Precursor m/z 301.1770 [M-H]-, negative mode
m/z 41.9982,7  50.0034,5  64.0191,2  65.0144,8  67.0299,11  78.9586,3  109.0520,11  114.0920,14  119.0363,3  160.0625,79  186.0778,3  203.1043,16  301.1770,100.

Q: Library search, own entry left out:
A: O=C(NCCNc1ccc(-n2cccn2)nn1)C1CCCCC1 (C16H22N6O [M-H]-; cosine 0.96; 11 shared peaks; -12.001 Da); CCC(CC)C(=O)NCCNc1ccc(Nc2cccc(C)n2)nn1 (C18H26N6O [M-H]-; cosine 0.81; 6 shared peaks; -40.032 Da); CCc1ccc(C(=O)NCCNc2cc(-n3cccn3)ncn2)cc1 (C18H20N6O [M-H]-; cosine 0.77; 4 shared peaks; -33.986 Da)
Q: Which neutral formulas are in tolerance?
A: C10H22F4N6 (+0.2 ppm), C14H26N2O5 (+0.3 ppm), C15H30N2S2 (-2.5 ppm), C15H22N6O (-4.1 ppm), C15H27FN2OS (+4.8 ppm); 8 CHNOPSFCl formulas within 5 ppm
Q: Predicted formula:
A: C15H22N6O
Q: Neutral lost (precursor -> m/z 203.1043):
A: C6H10O
Q: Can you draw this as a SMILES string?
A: CCC(CC)C(=O)NCCNc1ccc(-n2cccn2)nn1
Q: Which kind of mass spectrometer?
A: Orbitrap ID-X, MSn scans merged into one pseudo-MS2
Q: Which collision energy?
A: stepped or merged NCE 20/40/45/60
